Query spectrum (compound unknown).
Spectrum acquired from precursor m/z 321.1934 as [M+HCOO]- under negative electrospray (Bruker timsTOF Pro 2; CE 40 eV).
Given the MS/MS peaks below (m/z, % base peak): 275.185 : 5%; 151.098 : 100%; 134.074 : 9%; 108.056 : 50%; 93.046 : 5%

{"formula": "C15H24N4O", "smiles": "Cc1ccc(NCCNC(=O)CCC2CCCC2)nn1", "name": "3-cyclopentyl-N-{2-[(6-methylpyridazin-3-yl)amino]ethyl}propanamide"}
